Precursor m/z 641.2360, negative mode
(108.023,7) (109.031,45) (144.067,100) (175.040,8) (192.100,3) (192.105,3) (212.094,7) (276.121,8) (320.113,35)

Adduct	[2M-H]-
Formula	C16H19NO6
Smiles	CC1Oc2ccccc2OC1C(=O)NC1(C(=O)O)CCOCC1
Instrument	Bruker timsTOF Pro 2
Collision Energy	60 eV
Ccs	238.9
